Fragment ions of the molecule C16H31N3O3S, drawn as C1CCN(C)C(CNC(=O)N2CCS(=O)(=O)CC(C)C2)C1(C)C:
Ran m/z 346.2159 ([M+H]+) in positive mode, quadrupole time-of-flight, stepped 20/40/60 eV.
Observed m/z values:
Low abundance (≤ 5 %): 109.102, 110.060, 128.144
Less abundant (5–30 %): 140.144, 190.053
Abundant (> 30 %): 183.149, 346.216
Collision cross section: 177.6
